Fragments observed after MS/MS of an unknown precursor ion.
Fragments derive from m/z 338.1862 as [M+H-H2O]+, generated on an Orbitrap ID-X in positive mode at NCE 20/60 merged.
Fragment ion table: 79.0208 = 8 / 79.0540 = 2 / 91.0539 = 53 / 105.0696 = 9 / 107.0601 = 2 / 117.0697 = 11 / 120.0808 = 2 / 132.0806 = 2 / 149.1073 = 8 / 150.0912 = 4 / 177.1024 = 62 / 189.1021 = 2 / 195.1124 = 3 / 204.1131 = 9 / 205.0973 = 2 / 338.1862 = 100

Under [M+H-H2O]+, neutral M equals 338.1862 + 17.0033 = 355.1895 Da.
Filtering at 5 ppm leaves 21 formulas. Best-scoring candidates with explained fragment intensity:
C20H25N3O3 -0.3 ppm, 96%
C15H26ClN7O +2.1 ppm, 94%
C14H26N7O2P +2.6 ppm, 94%
C17H26FN3O4 -3.5 ppm, 96%
Coverage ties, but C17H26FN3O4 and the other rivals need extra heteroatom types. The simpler C20H25N3O3 is right (-0.3 ppm; RDBE 10).
Identify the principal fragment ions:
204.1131 C11H14N3O+, loss of C9H10O
177.1024 C10H13N2O+, loss of C10H11NO
150.0912 C9H12NO+, loss of C11H12N2O
149.1073 C9H13N2+, loss of C11H11NO2
117.0697 C9H9+, loss of C11H15N3O2
105.0696 C8H9+, loss of C12H15N3O2
91.0539 C7H7+, loss of C13H17N3O2; benzyl/tropylium
Fragment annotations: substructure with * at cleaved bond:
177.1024 *Cn1nc2c(cc1=O)CCCCC2
150.0912 *NC(CO)Cc1ccccc1
117.0697 *CC(*)Cc1ccccc1
105.0696 *C(*)Cc1ccccc1
This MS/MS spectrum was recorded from C(O)C(Cc1ccccc1)NC(=O)Cn1nc2c(cc1=O)CCCCC2, which has the formula C20H25N3O3.
